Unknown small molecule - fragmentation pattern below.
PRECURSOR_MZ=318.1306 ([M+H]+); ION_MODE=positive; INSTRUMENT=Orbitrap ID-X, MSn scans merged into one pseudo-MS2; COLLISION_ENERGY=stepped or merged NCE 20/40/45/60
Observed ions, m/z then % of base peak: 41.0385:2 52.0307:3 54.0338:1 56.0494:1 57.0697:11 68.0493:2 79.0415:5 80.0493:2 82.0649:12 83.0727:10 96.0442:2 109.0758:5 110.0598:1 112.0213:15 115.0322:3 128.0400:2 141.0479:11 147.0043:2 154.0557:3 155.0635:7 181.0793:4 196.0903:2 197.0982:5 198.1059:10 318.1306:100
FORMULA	C13H23N3O2S2
GROUPS	sulfonamide, piperidine
SMILES	CCCCS(=O)(=O)N1CCC(c2nnc(CC)s2)CC1
